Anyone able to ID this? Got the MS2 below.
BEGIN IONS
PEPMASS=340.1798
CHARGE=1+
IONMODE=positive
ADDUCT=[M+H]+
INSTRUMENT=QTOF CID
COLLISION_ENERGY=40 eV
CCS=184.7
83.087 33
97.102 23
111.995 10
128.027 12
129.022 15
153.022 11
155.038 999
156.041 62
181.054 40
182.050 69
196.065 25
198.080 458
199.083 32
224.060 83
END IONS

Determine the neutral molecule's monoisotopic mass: 339.1714
Can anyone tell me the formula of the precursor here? C17H27ClN3O2+
For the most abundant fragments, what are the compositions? 224.060 C10H11ClN3O+; 198.080 C9H13ClN3+; 182.050 C8H9ClN3+; 181.054 C9H10ClN2+; 155.038 C7H8ClN2+; 83.087 C6H11+
Label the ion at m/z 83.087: C6H11+
Neutral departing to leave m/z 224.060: C7H16O
What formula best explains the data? C17H26ClN3O2
DBE: 6
Functional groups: amide; alcohol; aniline nitrogen; pyridine; piperazine; aryl chloride
So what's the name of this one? 1-[4-(3-chloropyridin-2-yl)piperazin-1-yl]-3-hydroxy-5,5-dimethylhexan-1-one
Can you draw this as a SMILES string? CC(C)(C)CC(O)CC(=O)N1CCN(c2ncccc2Cl)CC1
